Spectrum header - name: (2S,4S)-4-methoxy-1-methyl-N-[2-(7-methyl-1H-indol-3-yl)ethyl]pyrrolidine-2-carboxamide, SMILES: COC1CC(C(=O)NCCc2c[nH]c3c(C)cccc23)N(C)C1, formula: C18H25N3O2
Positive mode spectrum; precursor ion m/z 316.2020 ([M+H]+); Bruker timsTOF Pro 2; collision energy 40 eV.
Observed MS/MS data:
82.0660:100 114.0924:92 158.0977:8 143.0740:2
Ion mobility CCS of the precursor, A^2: 172.3
